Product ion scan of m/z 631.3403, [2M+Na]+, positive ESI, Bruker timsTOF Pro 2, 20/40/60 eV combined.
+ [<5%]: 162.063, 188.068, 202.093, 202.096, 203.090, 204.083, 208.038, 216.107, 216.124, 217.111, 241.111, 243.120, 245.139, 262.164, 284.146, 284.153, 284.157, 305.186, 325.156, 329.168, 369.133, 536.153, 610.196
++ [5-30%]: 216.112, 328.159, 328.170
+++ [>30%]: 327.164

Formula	C13H20N8O
Fragments	327.164 C13H20N8NaO+; 216.112 C10H15N3NaO+
Smiles	C1(C2CC2)CN(c2nnnn2C)CC1c1nc(COC)n[nH]1
